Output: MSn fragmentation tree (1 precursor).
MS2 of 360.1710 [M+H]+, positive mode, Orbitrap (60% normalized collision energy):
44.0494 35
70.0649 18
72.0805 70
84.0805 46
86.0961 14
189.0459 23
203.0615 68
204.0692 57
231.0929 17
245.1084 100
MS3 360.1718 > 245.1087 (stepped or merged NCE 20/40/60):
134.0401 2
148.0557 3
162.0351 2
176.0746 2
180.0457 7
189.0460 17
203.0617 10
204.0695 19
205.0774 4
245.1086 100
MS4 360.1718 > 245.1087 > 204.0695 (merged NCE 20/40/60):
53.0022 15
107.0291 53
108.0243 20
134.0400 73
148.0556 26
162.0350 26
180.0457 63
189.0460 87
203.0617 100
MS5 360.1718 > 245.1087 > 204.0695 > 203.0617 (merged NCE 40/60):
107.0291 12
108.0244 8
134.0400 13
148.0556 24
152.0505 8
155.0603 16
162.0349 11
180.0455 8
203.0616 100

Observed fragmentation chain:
C19H23FN3O3+ -(C5H9NO2)-> C14H14FN2O+ -(C3H5)-> C11H9FN2O+ -(H)-> C11H8FN2O+
Elemental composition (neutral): C19H22FN3O3. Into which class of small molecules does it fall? Organoheterocyclic compounds > Quinolines and derivatives > Quinoline carboxylic acids. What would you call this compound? Enrofloxacin. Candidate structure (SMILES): CCN1CCN(c2cc3c(cc2F)c(=O)c(C(=O)O)cn3C2CC2)CC1.
